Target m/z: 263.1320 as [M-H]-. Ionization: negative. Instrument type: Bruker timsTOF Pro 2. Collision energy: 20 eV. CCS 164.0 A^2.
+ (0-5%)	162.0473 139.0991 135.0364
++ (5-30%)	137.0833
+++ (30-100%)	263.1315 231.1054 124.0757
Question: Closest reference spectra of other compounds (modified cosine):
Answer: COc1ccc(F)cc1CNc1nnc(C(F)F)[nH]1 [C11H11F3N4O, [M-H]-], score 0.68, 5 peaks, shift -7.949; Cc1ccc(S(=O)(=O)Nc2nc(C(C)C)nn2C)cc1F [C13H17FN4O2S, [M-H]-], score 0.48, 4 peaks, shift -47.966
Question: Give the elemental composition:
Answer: C13H17FN4O
Question: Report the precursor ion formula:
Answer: C13H16FN4O-
Question: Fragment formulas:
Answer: 231.1054 C12H12FN4-; 137.0833 C6H9N4-
Question: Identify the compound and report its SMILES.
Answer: COc1ccc(F)cc1CNc1nnc(C(C)C)[nH]1
